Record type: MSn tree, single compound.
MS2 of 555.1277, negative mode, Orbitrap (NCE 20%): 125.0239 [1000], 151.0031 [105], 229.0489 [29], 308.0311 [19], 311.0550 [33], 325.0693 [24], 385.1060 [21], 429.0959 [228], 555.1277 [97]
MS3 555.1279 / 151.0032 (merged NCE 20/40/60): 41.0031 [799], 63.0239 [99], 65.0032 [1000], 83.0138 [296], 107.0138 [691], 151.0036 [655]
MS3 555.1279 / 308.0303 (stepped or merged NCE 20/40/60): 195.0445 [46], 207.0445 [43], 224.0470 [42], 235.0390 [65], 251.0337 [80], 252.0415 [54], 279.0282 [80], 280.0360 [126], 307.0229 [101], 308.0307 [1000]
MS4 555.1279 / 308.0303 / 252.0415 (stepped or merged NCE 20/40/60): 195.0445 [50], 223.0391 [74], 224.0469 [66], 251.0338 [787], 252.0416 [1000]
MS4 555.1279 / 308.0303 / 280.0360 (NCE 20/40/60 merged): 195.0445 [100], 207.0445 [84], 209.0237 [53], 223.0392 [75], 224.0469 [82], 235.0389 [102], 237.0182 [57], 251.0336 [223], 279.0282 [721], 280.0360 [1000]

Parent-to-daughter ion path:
C31H23O10-, minus C24H20O6 gives C7H3O4-
C31H23O10-, minus C14H15O4 gives C17H8O6-, minus C2O2 gives C15H8O4-
C31H23O10-, minus C14H15O4 gives C17H8O6-, minus CO gives C16H8O5-
{"adduct": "[M-H]-", "formula": "C31H24O10", "name": "Sikokianin C", "smiles": "COc1ccc(C2Oc3cc(O)cc(O)c3C(=O)C2C2C(=O)c3c(O)cc(O)cc3OC2c2ccc(O)cc2)cc1", "reported_from": "Wikstroemia indica, Wikstroemia sikokiana and others"}
